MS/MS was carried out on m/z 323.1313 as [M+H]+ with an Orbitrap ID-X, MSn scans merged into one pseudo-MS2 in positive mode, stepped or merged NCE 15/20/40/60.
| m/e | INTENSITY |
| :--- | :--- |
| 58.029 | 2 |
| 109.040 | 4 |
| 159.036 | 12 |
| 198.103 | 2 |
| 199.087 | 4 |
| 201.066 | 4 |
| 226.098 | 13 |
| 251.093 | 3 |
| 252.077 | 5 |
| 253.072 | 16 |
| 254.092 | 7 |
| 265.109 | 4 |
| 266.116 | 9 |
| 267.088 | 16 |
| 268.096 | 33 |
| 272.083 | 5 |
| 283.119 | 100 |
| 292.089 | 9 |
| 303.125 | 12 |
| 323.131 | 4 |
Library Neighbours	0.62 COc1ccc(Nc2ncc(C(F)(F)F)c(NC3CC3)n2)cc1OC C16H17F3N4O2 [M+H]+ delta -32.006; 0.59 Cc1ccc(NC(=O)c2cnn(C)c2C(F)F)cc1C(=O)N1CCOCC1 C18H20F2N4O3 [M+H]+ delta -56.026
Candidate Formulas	C15H16F2N4O2 (-0.3 ppm), C9H22Cl2F2N6 (-3.4 ppm), C8H13F3N10O (+4.5 ppm); 27 CHNOPSFCl formulas within 5 ppm
Formula	C15H16F2N4O2
Groups	amide; benzene ring; pyrazole
Smiles	Cn1cc(C(=O)Nc2cc(C(=O)NC)ccc2C)c(C(F)F)n1
Name	3-(difluoromethyl)-1-methyl-N-[2-methyl-5-(methylcarbamoyl)phenyl]-1H-pyrazole-4-carboxamide
